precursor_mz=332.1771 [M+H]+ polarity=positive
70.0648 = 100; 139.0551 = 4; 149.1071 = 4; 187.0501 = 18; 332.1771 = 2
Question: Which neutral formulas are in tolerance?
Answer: C9H24F2N7O2P (+0.3 ppm), C18H22FN3O2 (+0.7 ppm), C15H26ClF4N (+2.5 ppm), C17H27ClFNO2 (-4.9 ppm); 18 CHNOPSFCl formulas within 5 ppm
Question: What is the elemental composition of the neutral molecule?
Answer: C18H22FN3O2
Question: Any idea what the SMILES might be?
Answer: COc1ccc(CC(=O)N2CCCC2c2c(C)n[nH]c2C)cc1F
Question: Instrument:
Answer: Orbitrap ID-X
Question: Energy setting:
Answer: 30% (normalized)
